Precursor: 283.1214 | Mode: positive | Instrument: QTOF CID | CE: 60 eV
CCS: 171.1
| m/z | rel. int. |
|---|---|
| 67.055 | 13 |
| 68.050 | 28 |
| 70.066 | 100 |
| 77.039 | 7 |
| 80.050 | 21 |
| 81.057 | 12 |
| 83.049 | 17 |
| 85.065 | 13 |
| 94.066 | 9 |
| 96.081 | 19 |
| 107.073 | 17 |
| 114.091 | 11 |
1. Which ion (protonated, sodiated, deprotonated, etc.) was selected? [M+H]+
2. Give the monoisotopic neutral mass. 282.1135
3. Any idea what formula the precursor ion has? C14H20ClN2O2+
4. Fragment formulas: 107.073 C7H9N+; 96.081 C6H10N+; 85.065 C5H9O+; 83.049 C5H7O+; 80.050 C5H6N+; 70.066 C4H8N+; 68.050 C4H6N+; 67.055 C5H7+
5. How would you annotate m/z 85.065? C5H9O+
6. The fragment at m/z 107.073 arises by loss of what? C7H11ClNO2
7. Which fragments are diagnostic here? 77.039 = phenyl
8. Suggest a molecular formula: C14H19ClN2O2
9. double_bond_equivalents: 6
10. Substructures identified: amide, secondary amine, benzene ring, aryl chloride
11. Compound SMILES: c1c(Cl)ccc(C)c1NC(=O)CNCC1CCCO1
